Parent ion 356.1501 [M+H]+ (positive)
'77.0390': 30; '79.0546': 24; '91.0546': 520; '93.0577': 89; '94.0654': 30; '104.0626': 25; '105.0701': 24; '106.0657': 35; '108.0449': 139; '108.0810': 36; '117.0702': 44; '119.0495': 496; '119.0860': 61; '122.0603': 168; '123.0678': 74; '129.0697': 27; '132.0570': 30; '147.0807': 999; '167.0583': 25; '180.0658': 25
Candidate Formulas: C20H21NO5 (+2.4 ppm), C8H21F4N7O2S (+4.1 ppm), C10H25N7O3S2 (-9.0 ppm); 63 CHNOPSFCl formulas within 10 ppm
Formula: C20H21NO5
Groups: carboxylic acid; amide; benzene ring
Smiles: c1(N(C)C(=O)Cc2ccc3c(c2)CCCO3)ccc(OCC(=O)O)cc1
Instrument: Bruker timsTOF Pro 2
Collision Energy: 60 eV
Ccs: 193.3
